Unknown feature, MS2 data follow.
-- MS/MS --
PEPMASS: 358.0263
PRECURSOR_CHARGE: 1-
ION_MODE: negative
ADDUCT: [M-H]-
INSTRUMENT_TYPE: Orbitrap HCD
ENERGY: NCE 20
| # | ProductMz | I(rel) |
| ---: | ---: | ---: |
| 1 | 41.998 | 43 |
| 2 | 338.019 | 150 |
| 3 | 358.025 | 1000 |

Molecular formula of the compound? C16H10ClF4NO2
Identified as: Flindokalner
Report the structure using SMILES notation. COc1ccc(Cl)cc1C1(F)C(=O)Nc2cc(C(F)(F)F)ccc21
